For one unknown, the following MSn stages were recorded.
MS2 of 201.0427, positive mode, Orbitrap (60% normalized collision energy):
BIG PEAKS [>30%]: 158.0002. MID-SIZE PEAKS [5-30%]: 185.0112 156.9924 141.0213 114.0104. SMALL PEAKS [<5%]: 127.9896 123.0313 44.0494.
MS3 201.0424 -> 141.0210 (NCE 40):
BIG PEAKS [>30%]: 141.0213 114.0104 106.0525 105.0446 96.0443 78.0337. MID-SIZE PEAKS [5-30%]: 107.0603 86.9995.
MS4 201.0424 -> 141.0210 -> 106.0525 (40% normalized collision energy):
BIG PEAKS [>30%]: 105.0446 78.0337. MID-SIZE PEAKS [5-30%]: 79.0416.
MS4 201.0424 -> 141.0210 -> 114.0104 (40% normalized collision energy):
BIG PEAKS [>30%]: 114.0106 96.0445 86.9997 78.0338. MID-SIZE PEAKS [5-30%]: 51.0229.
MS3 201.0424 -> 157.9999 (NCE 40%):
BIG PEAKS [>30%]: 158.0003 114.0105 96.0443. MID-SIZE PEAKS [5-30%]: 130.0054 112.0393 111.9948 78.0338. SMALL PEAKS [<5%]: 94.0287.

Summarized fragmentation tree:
C8H10ClN2O2+ -(C2H4O2)-> C6H6ClN2+ -(Cl)-> C6H6N2+
C8H10ClN2O2+ -(C2H4O2)-> C6H6ClN2+ -(CHN)-> C5H5ClN+
C8H10ClN2O2+ -(C2H5N)-> C6H5ClNO2+
Adduct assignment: [M+H]+. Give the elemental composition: C8H9ClN2O2. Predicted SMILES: CN(C)c1ncc(C(=O)O)cc1Cl. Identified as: 5-chloro-6-(dimethylamino)pyridine-3-carboxylic acid.
